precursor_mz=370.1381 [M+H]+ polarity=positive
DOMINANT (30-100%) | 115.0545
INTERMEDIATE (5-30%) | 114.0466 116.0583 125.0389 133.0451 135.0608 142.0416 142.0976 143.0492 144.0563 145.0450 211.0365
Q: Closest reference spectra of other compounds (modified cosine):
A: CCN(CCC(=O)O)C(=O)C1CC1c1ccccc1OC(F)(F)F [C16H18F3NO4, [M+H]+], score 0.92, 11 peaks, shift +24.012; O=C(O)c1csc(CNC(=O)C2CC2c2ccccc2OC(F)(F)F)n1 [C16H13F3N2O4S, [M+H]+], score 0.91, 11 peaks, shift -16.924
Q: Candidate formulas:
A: C17H18F3N3O3 (+2.2 ppm), C9H23ClF3N7OS (-4.7 ppm), C10H21FN7O5P (-4.8 ppm); 93 CHNOPSFCl formulas within 10 ppm
Q: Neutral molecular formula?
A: C17H18F3N3O3
Q: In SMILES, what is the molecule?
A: O=C(C1CC1c1ccc(OC(F)(F)F)cc1)N1CCN2C(=O)NCC2C1
Q: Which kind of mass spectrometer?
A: Bruker timsTOF Pro 2
Q: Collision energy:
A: 60 eV
Q: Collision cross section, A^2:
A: 187.7
